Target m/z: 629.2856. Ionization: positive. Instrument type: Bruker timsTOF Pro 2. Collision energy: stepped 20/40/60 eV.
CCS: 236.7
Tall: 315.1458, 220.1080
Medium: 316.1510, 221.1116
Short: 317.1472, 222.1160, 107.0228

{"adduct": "[2M+H]+", "neutral_mass": "314.1379", "formula": "C16H18N4O3", "precursor_ion": "C32H37N8O6+", "rdbe": "10", "smiles": "COC1CC(COc2cccnc2)N(C(=O)c2ccnnc2)C1", "name": "4-[(2S,4R)-4-methoxy-2-[(pyridin-3-yloxy)methyl]pyrrolidine-1-carbonyl]pyridazine"}
